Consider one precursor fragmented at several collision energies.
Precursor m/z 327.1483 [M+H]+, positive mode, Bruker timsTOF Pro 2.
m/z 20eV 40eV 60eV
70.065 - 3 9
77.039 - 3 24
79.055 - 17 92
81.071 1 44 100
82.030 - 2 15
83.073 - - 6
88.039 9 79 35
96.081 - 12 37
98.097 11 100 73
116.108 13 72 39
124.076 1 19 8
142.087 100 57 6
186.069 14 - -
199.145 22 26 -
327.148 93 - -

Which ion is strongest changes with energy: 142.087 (C7H12NO2+) at the low end, 81.071 (C6H9+) at the high end.
Q: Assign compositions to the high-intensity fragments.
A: 199.145 C10H19N2O2+; 186.069 C9H13ClNO+; 142.087 C7H12NO2+; 124.076 C7H10NO+; 116.108 C6H14NO+; 98.097 C6H12N+; 96.081 C6H10N+; 82.030 C4H4NO+
Q: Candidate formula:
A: C16H23ClN2O3
Q: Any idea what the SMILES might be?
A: C1CCN(C(=O)NCC(C)Oc2ccc(Cl)cc2)CC1CO
